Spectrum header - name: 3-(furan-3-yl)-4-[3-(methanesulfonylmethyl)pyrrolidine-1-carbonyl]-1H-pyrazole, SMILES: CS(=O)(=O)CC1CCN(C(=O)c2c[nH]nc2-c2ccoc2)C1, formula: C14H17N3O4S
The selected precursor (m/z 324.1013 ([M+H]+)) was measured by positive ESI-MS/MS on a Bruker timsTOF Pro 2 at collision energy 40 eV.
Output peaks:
{"peakList": [[84.0818,0.04,"C5H10N+"],[105.0453,0.04,"C6H5N2+"],[133.0403,0.21,"C7H5N2O+"],[134.0247,0.04],[161.0354,1.00,"C8H5N2O2+"],[164.0748,0.37,"C6H14NO2S+"]]}
